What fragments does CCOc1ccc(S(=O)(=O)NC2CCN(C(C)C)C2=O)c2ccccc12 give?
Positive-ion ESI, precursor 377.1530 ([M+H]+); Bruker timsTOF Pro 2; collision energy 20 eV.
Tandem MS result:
159.045;4,
171.081;28 C12H11O+,
187.076;28,
205.065;16,
219.048;20 C12H11O2S+,
235.043;100 C12H11O3S+,
377.153;41 C19H25N2O4S+
Collision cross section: 191.5
